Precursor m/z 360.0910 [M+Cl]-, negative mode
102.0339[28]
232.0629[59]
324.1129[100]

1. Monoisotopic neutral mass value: 325.1215
2. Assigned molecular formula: C21H15N3O
3. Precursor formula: C21H15ClN3O-
4. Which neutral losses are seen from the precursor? ClH (hydrogen chloride) to 324.1129
5. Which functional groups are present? amide, nitrile, benzene ring
6. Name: 2-[(4-cyanobenzylidene)amino]-N-phenylbenzamide
7. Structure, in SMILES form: N#Cc1ccc(C=Nc2ccccc2C(=O)Nc2ccccc2)cc1
8. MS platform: Orbitrap ID-X
9. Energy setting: NCE 15/20/60 merged
